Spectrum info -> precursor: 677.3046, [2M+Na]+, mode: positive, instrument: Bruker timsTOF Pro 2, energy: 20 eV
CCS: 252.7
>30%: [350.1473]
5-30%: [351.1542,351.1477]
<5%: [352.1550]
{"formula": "C18H21N3O3", "fragments": "350.1473 C18H21N3NaO3+"}
